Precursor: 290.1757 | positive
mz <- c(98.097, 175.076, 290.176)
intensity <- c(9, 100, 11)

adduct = [M+H]+
candidate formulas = C17H23NO3 (+2.2 ppm), C12H24ClN5O (+5.1 ppm), C11H24N5O2P (+5.7 ppm), C15H20FN5 (-6.4 ppm), C12H23F4NO2 (+6.7 ppm); 11 CHNOPSFCl formulas within 10 ppm
formula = C17H23NO3
fragments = 175.076 C11H11O2+; 98.097 C6H12N+
rdbe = 7
smiles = CC1(C)Cc2cc(C(=O)NC3CCC(CO)C3)ccc2O1
instrument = Bruker timsTOF Pro 2
collision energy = 20 eV
ccs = 175.0
